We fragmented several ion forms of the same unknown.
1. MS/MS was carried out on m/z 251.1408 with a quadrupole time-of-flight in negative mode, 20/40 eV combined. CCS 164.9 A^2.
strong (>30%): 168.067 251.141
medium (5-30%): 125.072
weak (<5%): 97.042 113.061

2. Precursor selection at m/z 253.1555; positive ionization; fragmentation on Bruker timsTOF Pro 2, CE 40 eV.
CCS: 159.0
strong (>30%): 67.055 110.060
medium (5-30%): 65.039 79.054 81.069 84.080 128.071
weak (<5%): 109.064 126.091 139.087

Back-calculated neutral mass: 252.1481 from 251.1408 as [M-H]-; 252.1482 from 253.1555 as [M+H]+.
formula: C13H20N2O3
fragments: from the [M+H]+ precursor, 128.071 C6H10NO2+, 110.060 C6H8NO+, 84.080 C5H10N+, 81.069 C6H9+, 67.055 C5H7+
smiles: O=C(O)C(CNC(=O)N1CC2CC1C2)C1CCC1
